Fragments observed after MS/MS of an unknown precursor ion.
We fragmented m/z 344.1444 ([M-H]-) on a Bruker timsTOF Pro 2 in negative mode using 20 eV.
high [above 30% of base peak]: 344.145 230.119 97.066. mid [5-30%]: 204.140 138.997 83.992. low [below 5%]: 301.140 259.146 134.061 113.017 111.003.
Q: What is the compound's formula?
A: C18H23N3O2S
Q: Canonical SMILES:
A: O=C(NCc1nccs1)NC(c1ccccc1)C1(CO)CCCC1
